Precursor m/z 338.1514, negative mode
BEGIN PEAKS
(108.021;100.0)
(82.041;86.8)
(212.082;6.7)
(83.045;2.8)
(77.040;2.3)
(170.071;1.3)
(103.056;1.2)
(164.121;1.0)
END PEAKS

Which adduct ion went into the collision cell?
[M-H]-
Neutral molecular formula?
C19H21N3O3
Substructures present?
lactone; amide; benzene ring; pyrazole
Give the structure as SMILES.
O=C1OC(C(=O)Nc2ccnn2C2CCCCC2)Cc2ccccc21
Name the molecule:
N-(1-cyclohexyl-1H-pyrazol-5-yl)-1-oxo-3,4-dihydro-1H-2-benzopyran-3-carboxamide
MS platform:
Bruker timsTOF Pro 2
Which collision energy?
60 eV
Collision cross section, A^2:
178.4
